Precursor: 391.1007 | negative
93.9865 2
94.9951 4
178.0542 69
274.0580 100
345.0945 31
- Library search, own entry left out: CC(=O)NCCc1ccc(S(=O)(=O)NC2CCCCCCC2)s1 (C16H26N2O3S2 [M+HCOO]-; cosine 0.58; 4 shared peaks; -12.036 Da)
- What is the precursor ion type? [M+HCOO]-
- Which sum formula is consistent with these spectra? C14H22N2O4S2
- Looking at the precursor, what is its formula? C15H23N2O6S2-
- Structural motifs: amide; sulfonamide; thiophene
- Connectivity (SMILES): CC(=O)NCCc1ccc(S(=O)(=O)N2CC(OC(C)C)C2)s1
- Which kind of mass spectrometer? Bruker timsTOF Pro 2
- Which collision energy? 20/40/60 eV combined
- CCS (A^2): 194.3
